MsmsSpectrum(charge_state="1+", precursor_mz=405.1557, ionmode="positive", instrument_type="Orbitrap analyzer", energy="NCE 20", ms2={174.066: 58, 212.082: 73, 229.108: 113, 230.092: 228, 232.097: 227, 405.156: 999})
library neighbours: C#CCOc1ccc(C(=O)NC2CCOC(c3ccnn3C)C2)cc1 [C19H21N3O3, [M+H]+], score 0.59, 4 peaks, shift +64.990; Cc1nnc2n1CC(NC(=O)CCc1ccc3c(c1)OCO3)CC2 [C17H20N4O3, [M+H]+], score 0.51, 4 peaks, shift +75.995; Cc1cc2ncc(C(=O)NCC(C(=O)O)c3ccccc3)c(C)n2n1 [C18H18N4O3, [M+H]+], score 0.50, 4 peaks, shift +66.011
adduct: [M+H]+
formula: C22H20N4O4
precursor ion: C22H21N4O4+
smiles: O=C(CC1COc2ccccc2O1)N1CC(n2nc(-c3ccncc3)ccc2=O)C1
